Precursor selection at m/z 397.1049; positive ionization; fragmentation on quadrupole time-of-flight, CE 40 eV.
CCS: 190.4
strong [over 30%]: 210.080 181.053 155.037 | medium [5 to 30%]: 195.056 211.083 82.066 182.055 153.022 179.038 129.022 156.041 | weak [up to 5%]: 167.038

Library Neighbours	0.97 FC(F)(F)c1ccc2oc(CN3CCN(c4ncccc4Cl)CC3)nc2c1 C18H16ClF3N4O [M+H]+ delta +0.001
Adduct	[M+H]+
Formula	C18H16ClF3N4O
Fragments	181.053 C9H10ClN2+, 155.037 C7H8ClN2+, 153.022 C7H6ClN2+, 129.022 C5H6ClN2+, 82.066 C5H8N+
Smiles	FC(F)(F)c1ccc2oc(CN3CCN(c4ccc(Cl)cn4)CC3)nc2c1
Name	2-{[4-(5-chloropyridin-2-yl)piperazin-1-yl]methyl}-5-(trifluoromethyl)-1,3-benzoxazole
